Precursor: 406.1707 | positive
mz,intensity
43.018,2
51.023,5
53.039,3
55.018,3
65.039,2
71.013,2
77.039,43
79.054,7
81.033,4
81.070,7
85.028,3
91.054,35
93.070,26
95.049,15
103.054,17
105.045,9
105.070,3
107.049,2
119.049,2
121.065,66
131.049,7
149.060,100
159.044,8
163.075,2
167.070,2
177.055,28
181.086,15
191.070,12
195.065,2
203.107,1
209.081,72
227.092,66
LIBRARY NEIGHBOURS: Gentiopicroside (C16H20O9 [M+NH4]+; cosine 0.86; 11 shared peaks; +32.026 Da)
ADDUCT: [M+NH4]+
FORMULA: C17H24O10
PRECURSOR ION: C17H28NO10+
NP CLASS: Terpenoids; Monoterpenoids
NAME: Geniposide
SMILES: COC(=O)C1=COC(OC2OC(CO)C(O)C(O)C2O)C2C(CO)=CCC12
REPORTED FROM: Gardenia jasminoides, Rehmannia glutinosa, Lippia alba and 6 more
INSTRUMENT: Orbitrap ID-X, MSn scans merged into one pseudo-MS2
COLLISION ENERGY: NCE 15/20/40/60 merged
